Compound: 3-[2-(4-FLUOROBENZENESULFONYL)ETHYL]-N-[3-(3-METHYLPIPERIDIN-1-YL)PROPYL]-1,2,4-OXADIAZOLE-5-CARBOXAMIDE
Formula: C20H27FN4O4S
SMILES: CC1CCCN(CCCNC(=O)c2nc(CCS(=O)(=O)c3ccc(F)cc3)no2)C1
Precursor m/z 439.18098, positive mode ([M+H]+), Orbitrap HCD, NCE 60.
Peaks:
pic 44.04924 intensité 27 "C2H6N+"
pic 55.05392 intensité 58 "C4H7+"
pic 56.01282 intensité 33 "C2H2NO+"
pic 70.06473 intensité 129 "C4H8N+"
pic 83.08518 intensité 26 "C6H11+"
pic 101.07076 intensité 29 "C4H9N2O+"
pic 112.11175 intensité 136 "C7H14N+"
pic 113.07059 intensité 99 "C5H9N2O+"
pic 123.03506 intensité 20
pic 138.12745 intensité 44 "C9H16N+"
pic 140.14329 intensité 51 "C9H18N+"
pic 148.04240 intensité 95
pic 158.99091 intensité 93 "C6H4FO2S+"
pic 183.14924 intensité 999 "C10H19N2O+"
pic 187.02220 intensité 24 "C8H8FO2S+"
